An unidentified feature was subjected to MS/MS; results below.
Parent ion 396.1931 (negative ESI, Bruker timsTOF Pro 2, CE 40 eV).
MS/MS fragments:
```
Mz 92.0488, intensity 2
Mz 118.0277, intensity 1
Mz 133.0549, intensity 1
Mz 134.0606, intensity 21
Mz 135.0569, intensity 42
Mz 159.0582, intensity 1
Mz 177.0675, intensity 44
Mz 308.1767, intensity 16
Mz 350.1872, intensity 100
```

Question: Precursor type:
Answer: [M+HCOO]-
Question: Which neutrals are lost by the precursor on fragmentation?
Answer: CH2O2 (formic acid from the adduct) to 350.1872
Question: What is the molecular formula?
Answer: C21H25N3O2
Question: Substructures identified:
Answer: amide, tertiary amine, benzene ring, pyrrolidine
Question: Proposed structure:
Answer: CC(=O)Nc1cccc(C(=O)NCc2ccccc2CN2CCCC2)c1
